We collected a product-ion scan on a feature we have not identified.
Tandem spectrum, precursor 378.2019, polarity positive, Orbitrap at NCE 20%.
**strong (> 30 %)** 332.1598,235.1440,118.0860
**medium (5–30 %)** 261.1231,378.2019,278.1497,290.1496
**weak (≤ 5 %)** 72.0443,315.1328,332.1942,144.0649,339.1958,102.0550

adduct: [M+H]+
formula: C19H27N3O5
smiles: CCOC(=O)CCNC(=O)NCC1CC(=O)N(c2ccc(OCC)cc2)C1
